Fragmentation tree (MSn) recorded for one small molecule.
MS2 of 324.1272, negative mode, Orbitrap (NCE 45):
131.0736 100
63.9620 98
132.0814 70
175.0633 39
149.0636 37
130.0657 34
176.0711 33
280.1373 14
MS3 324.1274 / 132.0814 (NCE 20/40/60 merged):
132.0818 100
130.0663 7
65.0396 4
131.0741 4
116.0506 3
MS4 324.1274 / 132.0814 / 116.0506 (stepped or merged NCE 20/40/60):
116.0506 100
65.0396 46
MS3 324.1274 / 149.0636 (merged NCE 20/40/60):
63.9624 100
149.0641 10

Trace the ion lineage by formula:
C16H22NO4S-, minus C7H12O4S gives C9H10N-, minus CH4 gives C8H6N-
C16H22NO4S-, minus C10H9NO2 gives C6H13O2S-
ADDUCT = [M-H]-
FORMULA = C16H23NO4S
SMILES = S(=O)(=O)(CCC(C)(C)C)Nc1ccc(C2CC2C(=O)O)cc1
